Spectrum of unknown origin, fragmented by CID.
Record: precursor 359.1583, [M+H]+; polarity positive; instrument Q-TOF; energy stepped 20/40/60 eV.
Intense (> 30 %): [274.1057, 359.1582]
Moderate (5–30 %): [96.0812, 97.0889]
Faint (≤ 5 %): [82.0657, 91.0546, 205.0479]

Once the [M+H]+ adduct is accounted for, M = 359.1583 - 1.0073 = 358.1510 Da.
Formula: C17H21F3N2O3, +1.7 ppm, RDBE 7 (one of 75 candidates at 10 ppm).
Formulas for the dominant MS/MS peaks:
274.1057 C13H15F3NO2+, loss of C4H7NO
97.0889 C6H11N+, loss of C11H11F3NO3
96.0812 C6H10N+, loss of C11H12F3NO3
Identified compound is N-cyclopropyl-1-{2-[4-(trifluoromethoxy)phenoxy]ethyl}pyrrolidine-2-carboxamide; C17H21F3N2O3; O=C(NC1CC1)C1CCCN1CCOc1ccc(OC(F)(F)F)cc1
